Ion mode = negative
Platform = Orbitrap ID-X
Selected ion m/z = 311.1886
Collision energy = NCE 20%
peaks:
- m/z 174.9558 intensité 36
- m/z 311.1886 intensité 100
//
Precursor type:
[M-H]-
Possible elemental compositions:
C18H24N4O (+2.8 ppm), C8H25FN10S (-3.1 ppm), C12H26F2N4O3 (-4.6 ppm); 11 CHNOPSFCl formulas within 5 ppm
What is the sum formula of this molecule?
C18H24N4O
Annotated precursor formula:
C18H23N4O-
